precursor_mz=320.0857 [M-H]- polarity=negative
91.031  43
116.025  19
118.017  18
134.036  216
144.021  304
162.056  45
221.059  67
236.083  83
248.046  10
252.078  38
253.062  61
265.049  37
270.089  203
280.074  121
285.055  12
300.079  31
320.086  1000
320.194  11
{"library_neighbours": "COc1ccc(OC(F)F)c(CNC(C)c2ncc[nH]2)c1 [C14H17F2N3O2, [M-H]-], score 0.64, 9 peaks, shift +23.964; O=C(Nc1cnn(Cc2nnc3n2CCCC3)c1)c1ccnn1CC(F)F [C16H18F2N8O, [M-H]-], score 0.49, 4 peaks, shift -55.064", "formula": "C15H13F2N3O3", "fragments": "280.074 C15H10N3O3-, 270.089 C14H12N3O3-, 253.062 C14H9N2O3-, 252.078 C14H10N3O2-, 236.083 C14H10N3O-, 162.056 C9H8NO2-, 134.036 C6H4N3O-, 91.031 C5H3N2-", "smiles": "COc1cccc(CNC(=O)c2cc(C#N)c[nH]2)c1OC(F)F", "instrument": "Bruker timsTOF Pro 2", "collision_energy": "20 eV", "ccs": "174.5"}
